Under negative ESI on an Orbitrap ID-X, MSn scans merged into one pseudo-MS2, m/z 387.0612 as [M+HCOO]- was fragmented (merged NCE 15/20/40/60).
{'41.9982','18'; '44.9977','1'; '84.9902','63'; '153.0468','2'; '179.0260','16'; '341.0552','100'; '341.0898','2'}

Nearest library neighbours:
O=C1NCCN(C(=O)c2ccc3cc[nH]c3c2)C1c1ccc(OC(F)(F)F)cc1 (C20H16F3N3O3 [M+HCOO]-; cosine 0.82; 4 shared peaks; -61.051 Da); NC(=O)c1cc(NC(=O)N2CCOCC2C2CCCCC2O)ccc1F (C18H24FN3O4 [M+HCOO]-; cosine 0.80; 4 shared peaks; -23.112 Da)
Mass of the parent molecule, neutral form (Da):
342.0628
Top-ranked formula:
C15H10F4N2O3
Which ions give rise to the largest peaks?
341.0552 C15H9F4N2O3-, 179.0260 C8H4FN2O2-, 84.9902 CF3O-, 41.9982 CNO-
Suggested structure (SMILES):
NC(=O)c1cc(NC(=O)c2ccccc2OC(F)(F)F)ccc1F
Common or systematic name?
2-fluoro-5-[2-(trifluoromethoxy)benzamido]benzamide
